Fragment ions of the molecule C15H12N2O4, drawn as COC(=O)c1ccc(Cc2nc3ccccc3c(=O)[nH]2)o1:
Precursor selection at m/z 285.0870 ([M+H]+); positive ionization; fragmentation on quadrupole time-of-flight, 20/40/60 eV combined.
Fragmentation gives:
{"peaks": [[197.071, 1000, "C12H9N2O+"], [285.088, 969, "C15H13N2O4+"], [253.061, 718, "C14H9N2O3+"], [183.056, 522], [225.066, 149, "C13H9N2O2+"], [129.046, 76, "C8H5N2+"], [169.076, 75], [144.045, 69, "C9H6NO+"], [155.061, 66], [168.069, 52], [111.044, 50, "C6H7O2+"], [115.055, 45], [102.034, 44], [116.050, 44], [139.040, 44, "C7H7O3+"], [271.072, 42, "C14H11N2O4+"], [211.087, 40, "C13H11N2O+"], [79.019, 40, "C5H3O+"], [128.050, 38]]}
Collision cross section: 162.2
